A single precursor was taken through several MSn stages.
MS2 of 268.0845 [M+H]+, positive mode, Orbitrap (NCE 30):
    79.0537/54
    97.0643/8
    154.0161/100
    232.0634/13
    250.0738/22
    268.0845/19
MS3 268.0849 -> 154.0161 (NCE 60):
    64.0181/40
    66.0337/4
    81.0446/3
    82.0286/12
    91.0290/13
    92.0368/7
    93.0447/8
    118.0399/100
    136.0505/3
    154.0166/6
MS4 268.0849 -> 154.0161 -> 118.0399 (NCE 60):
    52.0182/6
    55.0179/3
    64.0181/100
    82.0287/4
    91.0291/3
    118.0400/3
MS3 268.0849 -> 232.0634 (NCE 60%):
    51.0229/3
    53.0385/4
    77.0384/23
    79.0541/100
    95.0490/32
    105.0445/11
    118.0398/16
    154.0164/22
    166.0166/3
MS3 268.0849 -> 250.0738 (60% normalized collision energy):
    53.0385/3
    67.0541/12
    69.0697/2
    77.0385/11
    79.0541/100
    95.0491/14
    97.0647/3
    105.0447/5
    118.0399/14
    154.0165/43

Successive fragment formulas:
C12H15ClN3O2+ -(C6H10O2)-> C6H5ClN3+ -(ClH)-> C6H4N3+
C12H15ClN3O2+ -(H4O2)-> C12H11ClN3+
C12H15ClN3O2+ -(H2O)-> C12H13ClN3O+
Q: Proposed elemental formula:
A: C12H14ClN3O2
Q: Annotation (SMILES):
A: OCC1CC(n2ccc3c(Cl)ncnc32)CC1O
